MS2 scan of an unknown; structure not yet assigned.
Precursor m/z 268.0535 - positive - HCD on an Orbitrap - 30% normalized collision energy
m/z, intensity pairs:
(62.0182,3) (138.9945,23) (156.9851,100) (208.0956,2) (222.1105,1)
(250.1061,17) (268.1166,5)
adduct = [M+H-H2O]+
formula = C13H13ClFNO3
smiles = c1(C(=O)N2CCCC(C(=O)O)C2)c(F)cccc1Cl
